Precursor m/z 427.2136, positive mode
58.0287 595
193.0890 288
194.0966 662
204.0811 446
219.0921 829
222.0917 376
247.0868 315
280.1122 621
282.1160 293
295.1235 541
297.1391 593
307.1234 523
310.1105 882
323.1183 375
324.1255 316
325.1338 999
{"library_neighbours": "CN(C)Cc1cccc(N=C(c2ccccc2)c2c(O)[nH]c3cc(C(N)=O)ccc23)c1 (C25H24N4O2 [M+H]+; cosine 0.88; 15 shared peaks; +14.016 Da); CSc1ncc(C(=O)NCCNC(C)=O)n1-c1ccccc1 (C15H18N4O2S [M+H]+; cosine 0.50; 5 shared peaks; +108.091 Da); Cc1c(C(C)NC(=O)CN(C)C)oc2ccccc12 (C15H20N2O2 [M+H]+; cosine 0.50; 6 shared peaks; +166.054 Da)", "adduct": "[M+H]+", "formula": "C26H26N4O2", "fragments": "325.1338 C22H17N2O+, 310.1105 C21H14N2O+, 219.0921 C15H11N2+", "class": "Indoles and derivatives / Indolecarboxylic acids and derivatives", "smiles": "c1c(CN(C)C)cccc1N=C(c1ccccc1)c1c(O)[nH]c2cc(C(=O)NC)ccc12", "name": "MEK inhibitor", "instrument": "Orbitrap ID-X", "collision_energy": "NCE 60"}
